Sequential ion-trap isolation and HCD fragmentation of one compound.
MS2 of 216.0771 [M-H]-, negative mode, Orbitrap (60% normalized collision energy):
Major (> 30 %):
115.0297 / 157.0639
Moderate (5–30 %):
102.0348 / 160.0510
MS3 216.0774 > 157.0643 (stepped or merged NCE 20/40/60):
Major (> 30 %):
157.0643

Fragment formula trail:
C11H10N3O2- -(C2H3O2)-> C9H7N3-
Q: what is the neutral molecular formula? C11H11N3O2. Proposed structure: Cc1nnc(-c2ccc(C(=O)O)cc2)n1C.
